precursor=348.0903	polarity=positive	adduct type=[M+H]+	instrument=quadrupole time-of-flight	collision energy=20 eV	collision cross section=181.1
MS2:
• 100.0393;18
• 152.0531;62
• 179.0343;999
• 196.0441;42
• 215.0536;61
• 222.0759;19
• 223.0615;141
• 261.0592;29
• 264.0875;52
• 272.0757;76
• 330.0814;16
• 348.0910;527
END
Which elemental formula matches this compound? C17H17NO5S. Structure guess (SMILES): O=C(O)COc1cccc(C(=O)N2CCOC(c3ccsc3)C2)c1.
